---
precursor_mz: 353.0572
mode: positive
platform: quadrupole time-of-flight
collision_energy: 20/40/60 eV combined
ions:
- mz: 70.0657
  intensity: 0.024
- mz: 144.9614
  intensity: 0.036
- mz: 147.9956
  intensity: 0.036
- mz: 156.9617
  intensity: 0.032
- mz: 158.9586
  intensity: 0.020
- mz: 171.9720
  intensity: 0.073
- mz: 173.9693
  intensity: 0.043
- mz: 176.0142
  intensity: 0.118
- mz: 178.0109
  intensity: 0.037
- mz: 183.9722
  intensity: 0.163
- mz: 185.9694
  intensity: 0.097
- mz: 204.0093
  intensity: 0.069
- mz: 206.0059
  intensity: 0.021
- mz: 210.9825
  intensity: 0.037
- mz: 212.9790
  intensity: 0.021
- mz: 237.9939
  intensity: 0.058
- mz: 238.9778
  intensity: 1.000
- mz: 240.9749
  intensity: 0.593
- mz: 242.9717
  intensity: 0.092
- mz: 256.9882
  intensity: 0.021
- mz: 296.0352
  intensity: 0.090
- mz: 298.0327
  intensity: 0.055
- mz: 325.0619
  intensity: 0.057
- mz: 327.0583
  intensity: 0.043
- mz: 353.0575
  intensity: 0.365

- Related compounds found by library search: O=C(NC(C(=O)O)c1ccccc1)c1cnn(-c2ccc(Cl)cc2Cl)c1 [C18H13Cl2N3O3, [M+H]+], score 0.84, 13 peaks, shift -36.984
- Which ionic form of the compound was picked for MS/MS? [M+H]+
- Formula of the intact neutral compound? C15H14Cl2N4O2
- Major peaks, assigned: 325.0619 C14H15Cl2N4O+, 296.0352 C13H12Cl2N3O+, 238.9778 C10H5Cl2N2O+, 237.9939 C10H6Cl2N3+, 210.9825 C9H5Cl2N2+, 144.9614 C6H3Cl2+
- Which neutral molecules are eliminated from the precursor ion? CO (carbon monoxide) to 325.0619
- Molecular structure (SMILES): c1c(-n2cnc(C(=O)N3CC(=O)NC(C)C3)c2)ccc(Cl)c1Cl
- Library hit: 4-[1-(3,4-dichlorophenyl)-1H-imidazole-4-carbonyl]-6-methylpiperazin-2-one
